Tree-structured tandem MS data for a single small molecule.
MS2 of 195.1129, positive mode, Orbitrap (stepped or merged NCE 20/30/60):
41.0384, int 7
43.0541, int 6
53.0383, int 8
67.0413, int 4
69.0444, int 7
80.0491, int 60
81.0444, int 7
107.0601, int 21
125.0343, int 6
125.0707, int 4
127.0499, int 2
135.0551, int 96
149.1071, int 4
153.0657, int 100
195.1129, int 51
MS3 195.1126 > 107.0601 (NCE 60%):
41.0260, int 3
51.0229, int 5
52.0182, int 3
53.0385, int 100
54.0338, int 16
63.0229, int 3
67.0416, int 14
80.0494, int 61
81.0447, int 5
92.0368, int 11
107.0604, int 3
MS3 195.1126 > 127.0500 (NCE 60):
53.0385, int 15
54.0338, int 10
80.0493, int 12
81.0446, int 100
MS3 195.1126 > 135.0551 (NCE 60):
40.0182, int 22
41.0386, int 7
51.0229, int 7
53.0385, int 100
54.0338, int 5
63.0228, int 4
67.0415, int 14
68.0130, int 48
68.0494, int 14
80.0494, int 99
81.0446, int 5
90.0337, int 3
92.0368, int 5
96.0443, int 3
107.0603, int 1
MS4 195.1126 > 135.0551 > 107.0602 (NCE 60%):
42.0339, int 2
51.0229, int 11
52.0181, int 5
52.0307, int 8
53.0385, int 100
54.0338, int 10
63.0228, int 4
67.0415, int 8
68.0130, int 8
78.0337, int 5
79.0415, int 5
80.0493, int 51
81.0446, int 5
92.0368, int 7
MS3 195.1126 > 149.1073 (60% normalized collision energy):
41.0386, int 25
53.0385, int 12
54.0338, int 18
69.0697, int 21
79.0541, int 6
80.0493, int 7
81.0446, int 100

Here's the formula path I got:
C10H15N2O2+ -(C4H8O2)-> C6H7N2+
C10H15N2O2+ -(C3H8O)-> C7H7N2O+ -(CO)-> C6H7N2+
C10H15N2O2+ -(CH2O2)-> C9H13N2+
1. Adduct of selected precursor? [M+H]+
2. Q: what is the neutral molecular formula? C10H14N2O2
3. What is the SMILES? CC(C)n1ncc(C(=O)O)c1C1CC1
4. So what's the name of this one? 5-cyclopropyl-1-(propan-2-yl)-1H-pyrazole-4-carboxylic acid
